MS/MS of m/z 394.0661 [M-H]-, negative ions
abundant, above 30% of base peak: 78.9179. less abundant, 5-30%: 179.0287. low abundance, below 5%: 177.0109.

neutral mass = 395.0732
formula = C18H22BrNO4
smiles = O=C(O)C1CCN(C(=O)C2(c3cccc(Br)c3)CCOCC2)CC1
instrument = Bruker timsTOF Pro 2
collision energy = 60 eV
ccs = 200.0
